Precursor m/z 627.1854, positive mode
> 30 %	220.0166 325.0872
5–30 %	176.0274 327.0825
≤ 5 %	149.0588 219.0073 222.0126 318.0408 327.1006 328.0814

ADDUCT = [2M+Na]+
FORMULA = C17H18O3S
RDBE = 9
SMILES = Cc1ccccc1CS(=O)Cc1cccc2c1OCCO2
INSTRUMENT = Bruker timsTOF Pro 2
COLLISION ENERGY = 40 eV
CCS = 237.1
